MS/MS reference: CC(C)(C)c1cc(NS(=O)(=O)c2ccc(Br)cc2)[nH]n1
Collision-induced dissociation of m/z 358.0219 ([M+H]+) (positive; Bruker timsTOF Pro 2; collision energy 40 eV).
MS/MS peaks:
mz|Relative|ion
83.048|0.050|
124.087|1.000|C6H10N3+
138.103|0.257|C7H12N3+
139.111|0.587|
157.063|0.100|
198.103|0.118|
213.127|0.299|
358.025|0.048|C13H17BrN3O2S+
CCS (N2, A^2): 178.5
